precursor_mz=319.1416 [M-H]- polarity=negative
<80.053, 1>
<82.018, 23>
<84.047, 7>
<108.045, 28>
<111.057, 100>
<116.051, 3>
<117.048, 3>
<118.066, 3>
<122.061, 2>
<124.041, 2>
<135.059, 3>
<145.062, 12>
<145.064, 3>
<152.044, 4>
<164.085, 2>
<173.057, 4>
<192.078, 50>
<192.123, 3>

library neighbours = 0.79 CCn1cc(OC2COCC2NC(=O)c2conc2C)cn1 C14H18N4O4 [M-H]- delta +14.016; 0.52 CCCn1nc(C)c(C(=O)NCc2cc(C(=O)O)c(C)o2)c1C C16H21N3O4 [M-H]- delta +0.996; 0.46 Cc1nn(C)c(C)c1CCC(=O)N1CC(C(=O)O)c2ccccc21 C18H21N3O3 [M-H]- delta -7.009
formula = C15H20N4O4
precursor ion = C15H19N4O4-
fragments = 117.048 C7H5N2-; 111.057 C5H7N2O-; 84.047 C4H6NO-; 82.018 C3H2N2O-
smiles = CCc1nocc1C(=O)NC1COCC1Oc1cnn(CC)c1
instrument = Bruker timsTOF Pro 2
collision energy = 40 eV
ccs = 170.8
